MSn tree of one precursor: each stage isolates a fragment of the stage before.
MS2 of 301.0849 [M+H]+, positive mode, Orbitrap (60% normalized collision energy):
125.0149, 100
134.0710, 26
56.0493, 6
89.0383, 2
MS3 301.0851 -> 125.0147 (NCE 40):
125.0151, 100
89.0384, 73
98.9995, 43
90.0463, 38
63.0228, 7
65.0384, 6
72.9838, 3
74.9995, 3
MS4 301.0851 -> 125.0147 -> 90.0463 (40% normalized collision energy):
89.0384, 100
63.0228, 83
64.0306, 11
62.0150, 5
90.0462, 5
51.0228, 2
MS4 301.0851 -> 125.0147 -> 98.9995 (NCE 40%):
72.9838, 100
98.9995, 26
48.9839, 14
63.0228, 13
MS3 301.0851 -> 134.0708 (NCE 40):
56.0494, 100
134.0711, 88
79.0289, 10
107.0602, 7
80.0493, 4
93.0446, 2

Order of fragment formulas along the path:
C15H14ClN4O+ -(C8H8N4O)-> C7H6Cl+ -(Cl)-> C7H6+
C15H14ClN4O+ -(C8H8N4O)-> C7H6Cl+ -(C2H2)-> C5H4Cl+
C15H14ClN4O+ -(C8H6ClNO)-> C7H8N3+
- What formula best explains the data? C15H13ClN4O
- SMILES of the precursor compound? Cc1cn2nc(C(=O)NCc3ccccc3Cl)ccc2n1
